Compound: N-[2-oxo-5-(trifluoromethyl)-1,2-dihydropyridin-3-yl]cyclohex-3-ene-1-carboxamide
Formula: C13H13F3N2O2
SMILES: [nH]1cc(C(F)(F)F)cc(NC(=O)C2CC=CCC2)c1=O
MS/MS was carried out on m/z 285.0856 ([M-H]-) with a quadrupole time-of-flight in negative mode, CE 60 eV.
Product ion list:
82.0104,2
89.0149,12
89.9987,14
117.0093,7
117.0122,3
137.0161,10
148.0243,10
148.0286,3
157.0223,100
176.0191,4
177.0279,18
187.0114,5
